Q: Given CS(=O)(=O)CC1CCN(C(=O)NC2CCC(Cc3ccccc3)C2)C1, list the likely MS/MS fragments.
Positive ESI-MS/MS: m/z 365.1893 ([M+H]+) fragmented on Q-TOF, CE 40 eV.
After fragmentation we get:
strong (>30%): 164.075 [C6H14NO2S+]
medium (5-30%): 84.081 [C5H10N+] 91.055 [C7H7+] 190.054 [C7H12NO3S+]
weak (<5%): 110.061 [C6H8NO+]
CCS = 183.3
